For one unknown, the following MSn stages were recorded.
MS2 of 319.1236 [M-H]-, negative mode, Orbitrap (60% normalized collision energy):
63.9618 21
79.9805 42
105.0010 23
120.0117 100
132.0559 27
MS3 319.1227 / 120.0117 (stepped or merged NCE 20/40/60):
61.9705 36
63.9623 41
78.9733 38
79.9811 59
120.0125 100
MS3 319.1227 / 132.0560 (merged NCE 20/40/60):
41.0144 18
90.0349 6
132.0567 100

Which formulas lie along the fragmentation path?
C15H19N4O2S-, minus C12H13N3 gives C3H6NO2S-
C15H19N4O2S-, minus C8H13NO2S gives C7H6N3-
FORMULA	C15H20N4O2S
SMILES	Cc1ccc(C#N)c(N2CCCC(NS(=O)(=O)C3CC3)C2)n1
